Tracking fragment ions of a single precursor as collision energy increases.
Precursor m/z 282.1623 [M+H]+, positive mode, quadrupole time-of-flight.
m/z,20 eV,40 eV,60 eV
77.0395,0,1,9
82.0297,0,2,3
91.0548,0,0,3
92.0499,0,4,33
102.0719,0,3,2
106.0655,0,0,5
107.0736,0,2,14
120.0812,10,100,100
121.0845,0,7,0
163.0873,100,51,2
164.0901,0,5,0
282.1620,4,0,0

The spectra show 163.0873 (C6H12FN2O2+) as the strongest signal at low energy, with 120.0812 (C8H10N+) taking its place at high energy.
1. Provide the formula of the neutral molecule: C14H20FN3O2
2. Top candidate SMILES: Cc1ccc(CCNC(=O)N2CC(F)CC2CO)nc1
